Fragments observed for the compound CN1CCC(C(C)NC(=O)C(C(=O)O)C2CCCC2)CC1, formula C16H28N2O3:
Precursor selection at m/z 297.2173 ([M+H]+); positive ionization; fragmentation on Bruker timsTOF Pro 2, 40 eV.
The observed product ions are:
83.086(7) "C6H11+"|112.112(3) "C7H14N+"|126.128(100) "C8H16N+"|143.155(8) "C8H19N2+"
